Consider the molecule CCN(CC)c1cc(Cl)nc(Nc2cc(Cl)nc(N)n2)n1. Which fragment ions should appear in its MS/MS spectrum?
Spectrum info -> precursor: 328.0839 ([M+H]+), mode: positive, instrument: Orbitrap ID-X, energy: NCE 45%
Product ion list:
tall (> 30 %): m/z 226.0855; 250.0854; 328.0841 [C12H16Cl2N7+]; 170.0230; 123.0917; 95.0603; 202.0743; 292.1073 [C12H15ClN7+]
